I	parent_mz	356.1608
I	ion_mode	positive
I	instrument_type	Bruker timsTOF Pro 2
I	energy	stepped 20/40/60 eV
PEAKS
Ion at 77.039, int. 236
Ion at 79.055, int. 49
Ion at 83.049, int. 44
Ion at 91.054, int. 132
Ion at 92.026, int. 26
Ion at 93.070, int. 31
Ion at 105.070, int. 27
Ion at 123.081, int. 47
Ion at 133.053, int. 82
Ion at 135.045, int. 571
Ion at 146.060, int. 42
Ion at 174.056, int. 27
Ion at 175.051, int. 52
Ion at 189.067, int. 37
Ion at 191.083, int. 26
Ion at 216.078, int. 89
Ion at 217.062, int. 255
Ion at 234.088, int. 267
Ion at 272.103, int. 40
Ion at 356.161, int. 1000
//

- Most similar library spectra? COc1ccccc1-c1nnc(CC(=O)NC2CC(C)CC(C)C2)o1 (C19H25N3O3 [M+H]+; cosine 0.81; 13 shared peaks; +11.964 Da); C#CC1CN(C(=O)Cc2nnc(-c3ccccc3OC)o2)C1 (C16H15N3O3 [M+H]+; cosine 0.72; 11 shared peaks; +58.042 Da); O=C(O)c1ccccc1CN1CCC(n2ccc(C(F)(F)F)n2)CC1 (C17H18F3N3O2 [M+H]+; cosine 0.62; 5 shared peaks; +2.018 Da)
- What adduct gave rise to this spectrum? [M+H]+
- Candidate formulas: C19H21N3O4 (+0.9 ppm), C15H28F2NO2PS (-3.2 ppm), C12H23F6N3S (+5.2 ppm), C15H31ClNO2PS (+9.5 ppm), C16H31ClFNS2 (-9.9 ppm); 61 CHNOPSFCl formulas within 10 ppm
- Give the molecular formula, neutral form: C19H21N3O4
- What's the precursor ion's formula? C19H22N3O4+
- Assigned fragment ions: 234.088 C11H12N3O3+; 217.062 C11H9N2O3+; 135.045 C8H7O2+
- Class-specific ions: 77.039 = phenyl
- SMILES: C#CC(NC(=O)Cc1nnc(-c2ccccc2OC)o1)C1CCOCC1
